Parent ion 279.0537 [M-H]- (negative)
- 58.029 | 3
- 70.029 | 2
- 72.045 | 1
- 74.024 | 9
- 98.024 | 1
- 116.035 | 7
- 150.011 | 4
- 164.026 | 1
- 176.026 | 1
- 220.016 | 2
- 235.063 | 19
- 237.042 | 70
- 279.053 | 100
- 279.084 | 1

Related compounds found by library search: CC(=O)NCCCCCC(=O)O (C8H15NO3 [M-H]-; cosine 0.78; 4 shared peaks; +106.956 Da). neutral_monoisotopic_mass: 280.0615. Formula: C13H13ClN2O3. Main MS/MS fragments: 237.042 C11H10ClN2O2-; 235.063 C12H12ClN2O-; 150.011 C8H5ClN-; 116.035 C4H6NO3-; 74.024 C2H4NO2-. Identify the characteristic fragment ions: 74.024 = glycinate. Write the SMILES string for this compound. C(C)(=O)NC(Cc1c[nH]c2c(Cl)cccc12)C(=O)O. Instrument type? Orbitrap ID-X. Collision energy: 20% (normalized).
